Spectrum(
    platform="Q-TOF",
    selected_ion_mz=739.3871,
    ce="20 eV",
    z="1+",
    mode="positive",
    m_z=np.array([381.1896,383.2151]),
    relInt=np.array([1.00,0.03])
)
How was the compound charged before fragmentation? [2M+Na]+. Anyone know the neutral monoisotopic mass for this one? 358.2005. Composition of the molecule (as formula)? C19H26N4O3.
